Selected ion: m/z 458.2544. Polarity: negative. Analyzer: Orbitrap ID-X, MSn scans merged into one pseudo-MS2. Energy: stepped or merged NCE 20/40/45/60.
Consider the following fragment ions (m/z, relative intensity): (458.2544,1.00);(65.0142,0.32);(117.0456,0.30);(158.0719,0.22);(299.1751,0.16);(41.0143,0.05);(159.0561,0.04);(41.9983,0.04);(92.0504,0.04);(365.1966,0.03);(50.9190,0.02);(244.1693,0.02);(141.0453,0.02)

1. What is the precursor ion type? [M-H]-
2. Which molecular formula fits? C27H33N5O2
3. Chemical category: Azoles / Pyrazoles
4. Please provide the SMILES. Nc1c(C(=O)NCc2ccc(C(=O)NCCCC3CCCCC3)cc2)cnn1-c1ccccc1
